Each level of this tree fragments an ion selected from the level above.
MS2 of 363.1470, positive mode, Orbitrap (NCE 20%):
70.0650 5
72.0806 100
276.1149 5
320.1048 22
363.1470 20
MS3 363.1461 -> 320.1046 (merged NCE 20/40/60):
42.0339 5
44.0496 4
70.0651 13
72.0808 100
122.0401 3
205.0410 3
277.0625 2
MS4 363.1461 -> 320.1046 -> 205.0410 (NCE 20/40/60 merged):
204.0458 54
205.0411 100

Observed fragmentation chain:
C17H20FN4O4+ -(C2H5N)-> C15H15FN3O4+ -(C5H9NO2)-> C10H6FN2O2+
1. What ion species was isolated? [M+H]+
2. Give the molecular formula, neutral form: C17H19FN4O4
3. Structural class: Organoheterocyclic compounds > Quinolines and derivatives > Quinoline carboxylic acids
4. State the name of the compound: Marbofloxacin
5. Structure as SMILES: CN1CCN(c2c(F)cc3c(=O)c(C(=O)O)cn4c3c2OCN4C)CC1
